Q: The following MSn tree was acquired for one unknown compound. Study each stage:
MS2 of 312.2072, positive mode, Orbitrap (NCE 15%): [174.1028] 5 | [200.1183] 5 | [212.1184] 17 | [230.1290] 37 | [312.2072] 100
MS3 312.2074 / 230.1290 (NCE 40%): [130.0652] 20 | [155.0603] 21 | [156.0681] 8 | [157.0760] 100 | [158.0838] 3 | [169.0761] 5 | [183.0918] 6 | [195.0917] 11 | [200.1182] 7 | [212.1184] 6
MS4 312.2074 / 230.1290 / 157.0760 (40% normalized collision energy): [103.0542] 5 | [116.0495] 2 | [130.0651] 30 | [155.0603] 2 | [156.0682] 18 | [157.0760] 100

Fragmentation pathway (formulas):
C19H26N3O+, minus C6H10 gives C13H16N3O+, minus C3H7NO gives C10H9N2+
ADDUCT: [M+H]+
FORMULA: C19H25N3O
SMILES: c1ccc(-n2ccnc2)c(CNC2CCOC3(CCCC3)C2)c1
